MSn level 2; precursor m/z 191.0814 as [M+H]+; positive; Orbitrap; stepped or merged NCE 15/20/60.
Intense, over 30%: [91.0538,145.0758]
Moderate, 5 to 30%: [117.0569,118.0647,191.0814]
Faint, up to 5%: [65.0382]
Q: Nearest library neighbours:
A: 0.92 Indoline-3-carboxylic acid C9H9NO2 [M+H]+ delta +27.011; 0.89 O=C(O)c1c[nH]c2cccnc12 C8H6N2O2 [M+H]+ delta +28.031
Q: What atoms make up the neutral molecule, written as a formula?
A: C10H10N2O2
Q: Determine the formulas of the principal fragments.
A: 145.0758 C9H9N2+
Q: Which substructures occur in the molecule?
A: carboxylic acid, benzene ring, pyrazole
Q: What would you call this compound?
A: 2-(1-methyl-1H-indazol-3-yl)acetic acid
Q: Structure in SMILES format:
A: c1ccc2c(c1)c(CC(=O)O)nn2C
